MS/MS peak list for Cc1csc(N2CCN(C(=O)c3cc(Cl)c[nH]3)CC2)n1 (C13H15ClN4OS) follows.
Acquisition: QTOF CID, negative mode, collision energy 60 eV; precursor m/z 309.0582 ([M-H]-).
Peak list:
mz: [69.988,99.997,112.010,124.989]
intensity: [56,1000,313,23]
ion: [null,"C4H3ClN-","C4H4N2S-",null]
Ion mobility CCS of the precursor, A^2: 176.1
